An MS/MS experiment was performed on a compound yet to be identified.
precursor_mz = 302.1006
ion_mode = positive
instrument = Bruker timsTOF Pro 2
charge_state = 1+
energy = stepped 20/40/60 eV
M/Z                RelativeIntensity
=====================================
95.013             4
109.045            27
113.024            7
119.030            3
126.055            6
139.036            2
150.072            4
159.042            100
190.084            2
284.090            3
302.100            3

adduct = [M+H]+
formula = C14H14F3NO3
smiles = CN(Cc1ccccc1C(F)(F)F)C(=O)C1(C(=O)O)CC1
name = 1-[methyl({[2-(trifluoromethyl)phenyl]methyl})carbamoyl]cyclopropane-1-carboxylic acid
